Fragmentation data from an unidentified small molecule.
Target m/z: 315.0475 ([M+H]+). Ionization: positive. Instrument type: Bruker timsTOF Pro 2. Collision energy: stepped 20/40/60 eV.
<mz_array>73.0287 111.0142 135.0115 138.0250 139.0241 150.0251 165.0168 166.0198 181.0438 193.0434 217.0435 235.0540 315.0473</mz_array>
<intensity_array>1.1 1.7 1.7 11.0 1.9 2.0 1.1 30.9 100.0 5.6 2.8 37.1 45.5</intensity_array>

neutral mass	314.0395
fragments	235.0540 C11H11N2O2S+; 193.0434 C9H9N2OS+; 181.0438 C8H9N2OS+; 166.0198 C7H6N2OS+; 138.0250 C6H6N2S+
formula	C12H14N2O4S2
smiles	COc1ccc2nc(NC(=O)CCS(C)(=O)=O)sc2c1
